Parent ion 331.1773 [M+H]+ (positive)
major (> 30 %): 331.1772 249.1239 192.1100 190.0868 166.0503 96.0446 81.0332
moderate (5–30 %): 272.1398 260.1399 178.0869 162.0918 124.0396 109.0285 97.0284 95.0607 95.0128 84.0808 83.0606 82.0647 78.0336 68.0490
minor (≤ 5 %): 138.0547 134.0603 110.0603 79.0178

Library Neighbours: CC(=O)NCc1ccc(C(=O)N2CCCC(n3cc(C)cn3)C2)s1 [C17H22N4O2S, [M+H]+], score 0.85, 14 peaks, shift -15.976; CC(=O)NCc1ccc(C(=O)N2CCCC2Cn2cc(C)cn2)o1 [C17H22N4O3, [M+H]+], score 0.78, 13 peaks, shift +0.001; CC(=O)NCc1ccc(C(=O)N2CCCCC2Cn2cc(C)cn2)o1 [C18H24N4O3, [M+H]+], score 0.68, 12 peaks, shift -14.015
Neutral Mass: 330.1692
Candidate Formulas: C17H22N4O3 (+2.5 ppm), C13H27FO8 (+3.1 ppm), C9H26N6O5S (+4.5 ppm), C11H23N8O2P (+5.6 ppm), C17H22F4N2 (-5.7 ppm); 39 CHNOPSFCl formulas within 10 ppm
Formula: C17H22N4O3
Smiles: N(Cc1ccc(C(=O)N2CCCC(n3cc(C)cn3)C2)o1)C(C)=O
Instrument: Bruker timsTOF Pro 2
Collision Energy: stepped 20/40/60 eV
Ccs: 175.9
